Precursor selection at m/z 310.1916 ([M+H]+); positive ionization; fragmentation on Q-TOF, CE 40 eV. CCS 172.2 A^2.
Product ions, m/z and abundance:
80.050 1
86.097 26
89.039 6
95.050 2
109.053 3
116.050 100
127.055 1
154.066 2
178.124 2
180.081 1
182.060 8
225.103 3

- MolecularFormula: C19H23N3O
- Structure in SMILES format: c1ccc(C#N)cc1CNCC(c1ccco1)N1CCCCC1
